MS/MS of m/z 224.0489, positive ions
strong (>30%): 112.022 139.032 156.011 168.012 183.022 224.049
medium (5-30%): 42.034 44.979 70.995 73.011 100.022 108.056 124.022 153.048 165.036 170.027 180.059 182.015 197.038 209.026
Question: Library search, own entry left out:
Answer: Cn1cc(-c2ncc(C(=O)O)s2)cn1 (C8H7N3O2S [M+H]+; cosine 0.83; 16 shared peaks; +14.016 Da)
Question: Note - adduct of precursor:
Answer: [M+H]+
Question: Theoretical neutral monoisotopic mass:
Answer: 223.0415
Question: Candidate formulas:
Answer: C9H9N3O2S (+0.3 ppm), C8H11ClFNO3 (+2.1 ppm), C7H11FNO4P (+2.9 ppm); 6 CHNOPSFCl formulas within 5 ppm
Question: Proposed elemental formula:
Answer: C9H9N3O2S
Question: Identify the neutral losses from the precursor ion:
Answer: CH3 (a methyl radical) to 209.026, CO2 (carbon dioxide) to 180.059
Question: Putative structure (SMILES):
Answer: Cc1nc(-c2cnn(C)c2)sc1C(=O)O
Question: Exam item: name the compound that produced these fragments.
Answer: 4-methyl-2-(1-methyl-1H-pyrazol-4-yl)-1,3-thiazole-5-carboxylic acid
Question: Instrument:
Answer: Orbitrap ID-X
Question: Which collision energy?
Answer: NCE 45
